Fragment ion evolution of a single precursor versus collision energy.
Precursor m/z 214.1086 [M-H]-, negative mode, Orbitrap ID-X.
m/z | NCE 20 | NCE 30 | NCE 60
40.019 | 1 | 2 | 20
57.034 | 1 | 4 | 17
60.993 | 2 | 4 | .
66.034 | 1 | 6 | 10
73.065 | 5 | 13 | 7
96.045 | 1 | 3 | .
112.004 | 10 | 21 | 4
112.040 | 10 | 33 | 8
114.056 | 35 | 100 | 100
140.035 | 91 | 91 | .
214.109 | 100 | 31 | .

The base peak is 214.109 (C10H16NO4-) when the collision energy is low and 114.056 (C5H8NO2-) when it is high.
Interpreted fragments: 140.035 C6H6NO3-, 114.056 C5H8NO2-, 112.040 C5H6NO2-, 112.004 C4H2NO3-, 73.065 C4H9O-, 57.034 C3H5O-, 40.019 C2H2N-. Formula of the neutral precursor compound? C10H17NO4. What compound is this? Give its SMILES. CC(C)(C)OC(=O)N1CCCC1C(=O)O. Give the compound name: N-Boc-D-proline.
